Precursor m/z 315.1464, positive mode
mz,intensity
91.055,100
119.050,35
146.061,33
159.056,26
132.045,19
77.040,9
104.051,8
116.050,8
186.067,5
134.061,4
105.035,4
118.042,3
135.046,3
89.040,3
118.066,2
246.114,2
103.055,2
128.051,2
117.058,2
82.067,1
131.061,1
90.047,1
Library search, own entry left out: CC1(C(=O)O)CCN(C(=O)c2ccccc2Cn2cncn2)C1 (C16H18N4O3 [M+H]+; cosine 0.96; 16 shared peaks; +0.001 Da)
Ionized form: [M+H]+
Formulas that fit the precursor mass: C15H26Cl2F2 (+3.7 ppm), C16H18N4O3 (+3.9 ppm), C16H18F4N2 (-4.7 ppm), C12H24ClFN2O4 (-5.5 ppm), C13H19F5N2O (-8.4 ppm); 40 CHNOPSFCl formulas within 10 ppm
From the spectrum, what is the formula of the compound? C16H18N4O3
Peaks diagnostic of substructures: 105.035 = benzoyl, 91.055 = benzyl/tropylium, 77.040 = phenyl
Please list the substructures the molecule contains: carboxylic acid, amide, benzene ring, piperidine
Proposed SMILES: O=C(O)C1CCCN(C(=O)c2ccccc2Cn2cncn2)C1
Instrument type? Bruker timsTOF Pro 2
Collision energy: 60 eV
CCS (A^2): 171.0
